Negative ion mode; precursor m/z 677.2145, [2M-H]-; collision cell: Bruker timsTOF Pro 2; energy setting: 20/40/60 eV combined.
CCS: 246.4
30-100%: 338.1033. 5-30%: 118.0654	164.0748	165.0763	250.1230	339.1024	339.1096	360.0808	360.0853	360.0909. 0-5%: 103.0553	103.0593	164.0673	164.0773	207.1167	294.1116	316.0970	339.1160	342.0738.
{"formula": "C19H17NO5", "smiles": "O=C(CC1OC(=O)c2ccccc21)NC(Cc1ccccc1)C(=O)O"}
